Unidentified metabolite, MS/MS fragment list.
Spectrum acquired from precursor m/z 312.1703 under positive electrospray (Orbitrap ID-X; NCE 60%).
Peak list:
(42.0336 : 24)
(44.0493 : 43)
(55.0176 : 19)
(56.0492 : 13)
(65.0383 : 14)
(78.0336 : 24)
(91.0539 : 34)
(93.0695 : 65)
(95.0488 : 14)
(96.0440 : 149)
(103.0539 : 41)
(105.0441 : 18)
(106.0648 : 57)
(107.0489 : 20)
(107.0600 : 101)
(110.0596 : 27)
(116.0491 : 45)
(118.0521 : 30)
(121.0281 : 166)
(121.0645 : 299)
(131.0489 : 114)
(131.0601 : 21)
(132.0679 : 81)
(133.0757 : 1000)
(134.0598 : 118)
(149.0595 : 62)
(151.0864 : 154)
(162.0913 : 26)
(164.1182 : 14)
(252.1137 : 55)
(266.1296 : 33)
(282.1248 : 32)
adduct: [M+H]+
formula: C18H21N3O2
smiles: CCOc1ccccc1C(=O)N(C)C1CN(c2ccccn2)C1
